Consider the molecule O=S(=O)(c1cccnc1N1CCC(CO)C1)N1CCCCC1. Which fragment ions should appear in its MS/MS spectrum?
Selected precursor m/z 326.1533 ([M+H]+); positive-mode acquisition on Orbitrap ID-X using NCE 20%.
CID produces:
Product m/z: 138.066; 139.050; 168.062; 198.055; 211.053; 223.054; 241.064; 326.153
I: 118; 47; 35; 119; 60; 39; 240; 999
